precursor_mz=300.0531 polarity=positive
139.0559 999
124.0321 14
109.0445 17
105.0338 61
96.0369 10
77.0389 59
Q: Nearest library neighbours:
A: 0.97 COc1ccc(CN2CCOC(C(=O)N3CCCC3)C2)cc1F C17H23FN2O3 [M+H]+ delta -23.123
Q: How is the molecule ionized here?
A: [M+H]+
Q: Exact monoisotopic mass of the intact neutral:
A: 299.0450
Q: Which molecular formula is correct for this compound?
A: C13H14FNO2S2
Q: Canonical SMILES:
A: c1(OC)ccc(CS(=O)Cc2csc(C)n2)cc1F
Q: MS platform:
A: Bruker timsTOF Pro 2
Q: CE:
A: 40 eV
Q: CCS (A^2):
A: 156.4
